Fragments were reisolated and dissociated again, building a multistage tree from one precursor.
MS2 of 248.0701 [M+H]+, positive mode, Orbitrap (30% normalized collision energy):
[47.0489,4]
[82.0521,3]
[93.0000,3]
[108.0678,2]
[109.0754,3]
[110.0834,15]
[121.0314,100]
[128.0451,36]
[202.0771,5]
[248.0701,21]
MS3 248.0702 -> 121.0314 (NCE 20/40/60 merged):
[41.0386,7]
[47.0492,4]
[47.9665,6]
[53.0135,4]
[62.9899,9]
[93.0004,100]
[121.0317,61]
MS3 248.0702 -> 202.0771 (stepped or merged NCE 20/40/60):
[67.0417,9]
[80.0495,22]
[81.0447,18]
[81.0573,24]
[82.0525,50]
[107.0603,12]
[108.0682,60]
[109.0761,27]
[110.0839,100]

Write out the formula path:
C8H14N3O4S+ -(C4H5N3O2)-> C4H9O2S+
C8H14N3O4S+ -(NO2)-> C8H14N2O2S+
{"formula": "C8H13N3O4S", "name": "tinidazole", "smiles": "CCS(=O)(=O)CCn1c([N+](=O)[O-])cnc1C"}
